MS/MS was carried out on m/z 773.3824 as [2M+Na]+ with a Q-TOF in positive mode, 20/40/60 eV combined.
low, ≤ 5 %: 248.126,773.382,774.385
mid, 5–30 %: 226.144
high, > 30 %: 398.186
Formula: C20H26FN3O3
Smiles: c1(F)ccc(-c2noc(CCC(=O)N3CCC(CC)(CO)CC3)n2)cc1C
